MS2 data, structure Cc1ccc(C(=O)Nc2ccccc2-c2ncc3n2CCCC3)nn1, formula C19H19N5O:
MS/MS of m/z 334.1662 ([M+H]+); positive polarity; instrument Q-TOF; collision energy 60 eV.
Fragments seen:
77.0386 57 C6H5+
79.0543 79 C6H7+
80.0495 21
81.0573 30
95.0605 42 C5H7N2+
96.0811 61
116.0498 43
117.0452 32
143.0606 81 C9H7N2+
145.0400 183
171.0791 70
186.0659 39 C10H8N3O+
198.0665 999 C11H8N3O+
212.0819 95 C12H10N3O+
240.1135 338 C14H14N3O+
CCS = 181.0
